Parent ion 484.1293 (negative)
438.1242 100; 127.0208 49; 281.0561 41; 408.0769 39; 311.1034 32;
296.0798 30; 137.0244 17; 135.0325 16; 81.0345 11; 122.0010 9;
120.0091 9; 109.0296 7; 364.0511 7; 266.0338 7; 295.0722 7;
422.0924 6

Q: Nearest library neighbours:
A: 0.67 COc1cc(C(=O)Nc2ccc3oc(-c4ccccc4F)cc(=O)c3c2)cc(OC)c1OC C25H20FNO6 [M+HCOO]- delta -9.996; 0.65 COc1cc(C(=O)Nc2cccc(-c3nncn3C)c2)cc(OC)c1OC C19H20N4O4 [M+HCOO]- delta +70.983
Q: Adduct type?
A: [M+HCOO]-
Q: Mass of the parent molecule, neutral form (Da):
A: 439.1314
Q: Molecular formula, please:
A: C21H21N5O4S
Q: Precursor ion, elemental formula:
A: C22H22N5O6S-
Q: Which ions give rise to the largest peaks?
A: 438.1242 C21H20N5O4S-, 422.0924 C20H16N5O4S-, 408.0769 C19H14N5O4S-, 364.0511 C17H10N5O3S-
Q: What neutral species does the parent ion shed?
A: CH2O2 (formic acid from the adduct) to 438.1242
Q: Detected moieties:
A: amide, methoxy, benzene ring
Q: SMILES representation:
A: CCc1nnc2sc(-c3ccc(NC(=O)c4cc(OC)c(OC)c(OC)c4)cc3)nn12
Q: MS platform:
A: Orbitrap ID-X, MSn scans merged into one pseudo-MS2
Q: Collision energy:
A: merged NCE 15/20/40/60
